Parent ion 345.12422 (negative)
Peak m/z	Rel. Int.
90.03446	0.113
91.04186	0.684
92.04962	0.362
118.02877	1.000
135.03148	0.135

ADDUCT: [M-H]-
NEUTRAL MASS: 346.1317
FORMULA: C21H18N2O3
FRAGMENTS: 90.03446 C6H4N-
SMILES: O=C(O)c1ccccc1NN=Cc1ccccc1OCc1ccccc1
INSTRUMENT: Orbitrap ID-X
COLLISION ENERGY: 60% (normalized)
